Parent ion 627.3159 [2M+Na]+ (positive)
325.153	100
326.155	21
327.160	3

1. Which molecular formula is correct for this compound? C17H22N2O3
2. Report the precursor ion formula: C34H44N4NaO6+
3. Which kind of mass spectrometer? Bruker timsTOF Pro 2
4. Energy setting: 40 eV
5. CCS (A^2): 254.5
